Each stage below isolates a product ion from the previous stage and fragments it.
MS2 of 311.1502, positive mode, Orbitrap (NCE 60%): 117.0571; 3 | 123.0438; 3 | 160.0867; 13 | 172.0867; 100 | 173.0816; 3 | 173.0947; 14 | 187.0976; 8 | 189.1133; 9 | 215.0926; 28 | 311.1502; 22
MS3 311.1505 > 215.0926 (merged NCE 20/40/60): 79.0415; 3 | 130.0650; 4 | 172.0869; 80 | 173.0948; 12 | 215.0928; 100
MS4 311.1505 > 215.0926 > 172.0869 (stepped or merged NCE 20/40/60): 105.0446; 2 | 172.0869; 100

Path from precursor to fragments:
C17H19N4O2+ -(C6H8O)-> C11H11N4O+ -(CHNO)-> C10H10N3+
{"adduct": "[M+H]+", "formula": "C17H18N4O2", "smiles": "Cc1cc(C(=O)NCc2cc(-c3ccncc3)nn2C)c(C)o1"}
